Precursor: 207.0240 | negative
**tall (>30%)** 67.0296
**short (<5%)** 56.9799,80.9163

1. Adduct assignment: [M-H]-
2. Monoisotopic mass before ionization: 208.0306
3. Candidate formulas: C9H5F5 (+0.6 ppm), C7H2F2N6 (+1.8 ppm), C6H9FN2O3S (-2.5 ppm), C9H8N2O2S (+3.0 ppm), C8H10ClFO3 (+4.9 ppm); 6 CHNOPSFCl formulas within 5 ppm
4. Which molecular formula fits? C9H8N2O2S
5. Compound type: Thiophenes / Thiophene carboxylic acids and derivatives
6. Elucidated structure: O=C(O)c1cc(Cn2cccn2)cs1
7. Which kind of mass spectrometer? Orbitrap ID-X
8. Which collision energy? NCE 60%
